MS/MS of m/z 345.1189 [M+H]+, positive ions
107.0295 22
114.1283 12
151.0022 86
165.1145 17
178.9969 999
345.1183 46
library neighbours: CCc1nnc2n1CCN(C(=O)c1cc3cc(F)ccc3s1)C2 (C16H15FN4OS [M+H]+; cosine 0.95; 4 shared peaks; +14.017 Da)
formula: C17H17FN4OS
fragments: 178.9969 C9H4FOS+; 151.0022 C8H4FS+
smiles: CC(C)c1nnc2n1CCN(C(=O)c1cc3c(F)cccc3s1)C2
instrument: Bruker timsTOF Pro 2
collision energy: 40 eV
